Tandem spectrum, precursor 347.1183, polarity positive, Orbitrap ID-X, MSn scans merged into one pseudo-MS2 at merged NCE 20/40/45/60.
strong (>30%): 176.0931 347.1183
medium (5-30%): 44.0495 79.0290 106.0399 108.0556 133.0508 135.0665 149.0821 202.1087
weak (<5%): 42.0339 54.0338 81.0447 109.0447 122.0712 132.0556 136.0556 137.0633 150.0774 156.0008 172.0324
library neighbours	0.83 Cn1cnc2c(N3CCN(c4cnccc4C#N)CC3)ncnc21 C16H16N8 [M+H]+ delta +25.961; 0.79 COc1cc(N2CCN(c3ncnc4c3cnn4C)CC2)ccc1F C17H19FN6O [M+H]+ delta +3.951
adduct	[M+H]+
neutral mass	346.1109
candidate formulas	C16H16ClFN6 (+0.4 ppm), C13H25ClF2N2S2 (-1.6 ppm), C22H19O2P (-3.6 ppm); 46 CHNOPSFCl formulas within 5 ppm
formula	C16H16ClFN6
fragments	176.0931 C8H10N5+, 133.0508 C6H5N4+, 44.0495 C2H6N+
groups	aniline nitrogen, benzene ring, piperazine, imidazole, pyrimidine, aryl fluoride, aryl chloride
smiles	Cn1cnc2c(N3CCN(c4ccc(F)c(Cl)c4)CC3)ncnc21
